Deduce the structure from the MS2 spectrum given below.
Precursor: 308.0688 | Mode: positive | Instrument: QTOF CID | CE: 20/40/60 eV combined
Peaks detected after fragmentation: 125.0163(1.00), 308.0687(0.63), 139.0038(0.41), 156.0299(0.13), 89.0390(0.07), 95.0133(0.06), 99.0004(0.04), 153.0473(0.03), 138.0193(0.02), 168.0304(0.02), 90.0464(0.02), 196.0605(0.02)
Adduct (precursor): [M+H]+
Mass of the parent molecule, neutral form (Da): 307.0611
The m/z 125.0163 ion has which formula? C7H6Cl+
Substructure-indicative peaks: 125.0163 = chlorobenzyl
Chemical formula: C15H14ClNO4
How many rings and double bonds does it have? 9
Best-matching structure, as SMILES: O=C(O)c1ccc(C(=O)NCCCc2ccccc2Cl)o1
